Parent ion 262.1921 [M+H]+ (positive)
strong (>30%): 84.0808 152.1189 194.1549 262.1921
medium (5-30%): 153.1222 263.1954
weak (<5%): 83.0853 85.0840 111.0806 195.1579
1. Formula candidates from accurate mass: C15H23N3O (+2.7 ppm), C13H28NO2P (-3.6 ppm), C8H20FN9 (+8.6 ppm); 5 CHNOPSFCl formulas within 10 ppm
2. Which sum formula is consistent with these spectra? C15H23N3O
3. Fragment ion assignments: 194.1549 C12H20NO+; 152.1189 C8H14N3+; 84.0808 C5H10N+
4. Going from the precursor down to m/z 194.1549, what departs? C3H4N2
5. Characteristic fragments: 84.0808 = tetrahydropyridinium (piperidine type)
6. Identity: 2-cyclopentyl-1-[3-(1H-pyrazol-1-yl)piperidin-1-yl]ethan-1-one
7. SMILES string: O=C(CC1CCCC1)N1CCCC(n2cccn2)C1
8. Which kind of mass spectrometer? Bruker timsTOF Pro 2
9. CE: 20 eV
10. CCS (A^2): 159.7
